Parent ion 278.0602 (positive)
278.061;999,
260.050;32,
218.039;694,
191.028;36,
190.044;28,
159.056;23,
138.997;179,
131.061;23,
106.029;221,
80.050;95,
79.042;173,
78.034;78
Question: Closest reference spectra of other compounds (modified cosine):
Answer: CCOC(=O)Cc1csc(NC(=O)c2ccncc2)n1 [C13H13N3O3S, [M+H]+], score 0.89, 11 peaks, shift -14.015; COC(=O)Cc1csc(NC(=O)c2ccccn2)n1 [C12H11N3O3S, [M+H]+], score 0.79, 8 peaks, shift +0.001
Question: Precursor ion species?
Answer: [M+H]+
Question: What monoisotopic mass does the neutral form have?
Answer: 277.0521
Question: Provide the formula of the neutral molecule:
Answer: C12H11N3O3S
Question: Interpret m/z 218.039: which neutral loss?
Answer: C2H4O2
Question: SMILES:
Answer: COC(=O)Cc1csc(NC(=O)c2ccncc2)n1
Question: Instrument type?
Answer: Bruker timsTOF Pro 2
Question: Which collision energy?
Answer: 20/40/60 eV combined
Question: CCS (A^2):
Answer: 166.3
